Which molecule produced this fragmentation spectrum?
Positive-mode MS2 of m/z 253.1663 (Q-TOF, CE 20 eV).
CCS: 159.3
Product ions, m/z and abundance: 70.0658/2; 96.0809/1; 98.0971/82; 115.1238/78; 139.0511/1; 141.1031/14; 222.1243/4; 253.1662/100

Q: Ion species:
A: [M+H]+
Q: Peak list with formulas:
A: 222.1243 C11H16N3O2+; 141.1031 C7H13N2O+; 115.1238 C6H15N2+; 98.0971 C6H12N+
Q: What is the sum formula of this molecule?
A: C12H20N4O2
Q: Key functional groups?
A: tertiary amine; urea; piperidine
Q: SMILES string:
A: C(=O)(Nc1c(C)noc1C)NC1CCN(C)CC1
